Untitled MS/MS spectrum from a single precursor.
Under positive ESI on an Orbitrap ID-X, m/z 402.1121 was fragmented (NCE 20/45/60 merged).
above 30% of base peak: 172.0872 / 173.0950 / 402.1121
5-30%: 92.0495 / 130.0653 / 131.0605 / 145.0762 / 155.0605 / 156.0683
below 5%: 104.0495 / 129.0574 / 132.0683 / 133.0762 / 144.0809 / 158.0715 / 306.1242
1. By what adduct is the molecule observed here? [M+H]+
2. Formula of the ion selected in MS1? C19H20N3O5S+
3. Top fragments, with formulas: 172.0872 C10H10N3+, 155.0605 C10H7N2+, 145.0762 C9H9N2+
4. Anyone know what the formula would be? C19H19N3O5S
5. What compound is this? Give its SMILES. COC(=O)c1ccc(S(=O)(=O)Nc2cc(C)nn2-c2ccccc2)cc1OC
